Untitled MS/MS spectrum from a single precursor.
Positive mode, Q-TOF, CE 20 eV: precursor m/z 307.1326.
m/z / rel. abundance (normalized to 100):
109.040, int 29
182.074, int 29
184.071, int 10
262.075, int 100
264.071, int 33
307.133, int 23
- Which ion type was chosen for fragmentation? [M+H]+
- What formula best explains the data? C15H19ClN4O
- Annotated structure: CN(C)CC(NC(=O)c1cnn(C)c1)c1ccc(Cl)cc1
